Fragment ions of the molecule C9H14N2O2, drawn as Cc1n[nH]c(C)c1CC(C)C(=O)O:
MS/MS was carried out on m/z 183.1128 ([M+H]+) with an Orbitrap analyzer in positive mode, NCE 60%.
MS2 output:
#m/z	intensidad
109.0756	1.00
68.0491	0.50
69.0569	0.25
42.0336	0.19
54.0335	0.04
41.0384	0.02
